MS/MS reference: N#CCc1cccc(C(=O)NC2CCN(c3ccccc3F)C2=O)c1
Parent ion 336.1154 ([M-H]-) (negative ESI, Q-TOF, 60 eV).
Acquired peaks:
strong (30-100%): 116.051 | medium (5-30%): 110.042 [C6H5FN-]	141.046 [C9H5N2-] | weak (0-5%): 114.035 [C8H4N-]	144.046	158.060 [C10H8NO-]
